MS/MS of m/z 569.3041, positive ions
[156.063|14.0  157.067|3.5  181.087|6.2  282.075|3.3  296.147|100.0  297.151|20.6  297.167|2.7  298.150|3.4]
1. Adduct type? [2M+Na]+
2. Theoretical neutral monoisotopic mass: 273.1576
3. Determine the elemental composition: C13H23NO5
4. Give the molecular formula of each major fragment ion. 296.147 C13H23NNaO5+, 181.087 C10H13O3+, 156.063 C5H11NNaO3+
5. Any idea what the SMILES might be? COCCN(CC(=O)O)C(=O)CCC1CCC(C)O1
6. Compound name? 2-[N-(2-methoxyethyl)-3-(5-methyloxolan-2-yl)propanamido]acetic acid
7. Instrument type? Bruker timsTOF Pro 2
8. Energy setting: 40 eV
9. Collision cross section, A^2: 223.6
